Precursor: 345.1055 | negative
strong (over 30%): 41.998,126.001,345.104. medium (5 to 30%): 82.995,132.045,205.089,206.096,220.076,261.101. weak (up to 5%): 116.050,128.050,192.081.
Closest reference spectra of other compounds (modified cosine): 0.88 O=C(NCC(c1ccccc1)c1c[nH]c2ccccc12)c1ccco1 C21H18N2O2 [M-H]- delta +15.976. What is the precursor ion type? [M-H]-. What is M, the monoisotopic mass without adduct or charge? 346.1140. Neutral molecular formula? C21H18N2OS. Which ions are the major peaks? 126.001 C5H4NOS-, 82.995 C4H3S-, 41.998 CNO-. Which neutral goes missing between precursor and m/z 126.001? C16H13N. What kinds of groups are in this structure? amide, benzene ring, indole, thiophene. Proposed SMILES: c1ccccc1C(CNC(=O)c1cccs1)c1c[nH]c2ccccc12. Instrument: Orbitrap ID-X. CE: NCE 20/30/60 merged.
